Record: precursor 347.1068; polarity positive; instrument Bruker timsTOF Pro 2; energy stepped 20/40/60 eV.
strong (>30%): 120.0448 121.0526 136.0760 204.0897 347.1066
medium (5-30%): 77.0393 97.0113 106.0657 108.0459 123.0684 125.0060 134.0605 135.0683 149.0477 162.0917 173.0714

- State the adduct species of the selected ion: [M+H]+
- What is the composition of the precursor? C17H19N2O4S+
- What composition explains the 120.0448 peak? C7H6NO+
- Anyone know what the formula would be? C17H18N2O4S
- Proposed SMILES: COc1ccccc1N1CCC(NS(=O)(=O)c2ccccc2)C1=O
- Which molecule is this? N-[1-(2-methoxyphenyl)-2-oxopyrrolidin-3-yl]benzenesulfonamide
